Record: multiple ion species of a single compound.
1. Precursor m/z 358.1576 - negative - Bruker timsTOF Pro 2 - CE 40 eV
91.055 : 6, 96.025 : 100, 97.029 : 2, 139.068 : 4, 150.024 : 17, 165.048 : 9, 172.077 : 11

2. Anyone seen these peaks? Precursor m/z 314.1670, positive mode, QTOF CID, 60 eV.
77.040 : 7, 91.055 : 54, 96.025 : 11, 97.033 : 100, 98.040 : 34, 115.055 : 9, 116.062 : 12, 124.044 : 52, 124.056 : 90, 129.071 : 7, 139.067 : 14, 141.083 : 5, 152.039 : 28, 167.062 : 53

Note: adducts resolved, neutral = 313.1594 from 358.1576 as [M+HCOO]-, 313.1597 from 314.1670 as [M+H]+.
Candidate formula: C18H20FN3O. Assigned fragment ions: from the [M+H]+ precursor, 167.062 C8H8FN2O+; 124.056 C7H7FN+; 124.044 C6H5FN2+; 97.033 C5H4FN+; 91.055 C7H7+. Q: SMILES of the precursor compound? CC(NC(=O)NCC1CC1c1ccccc1)c1cncc(F)c1. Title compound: 1-[(1S)-1-(5-fluoropyridin-3-yl)ethyl]-3-{[(1RS,2RS)-2-phenylcyclopropyl]methyl}urea.
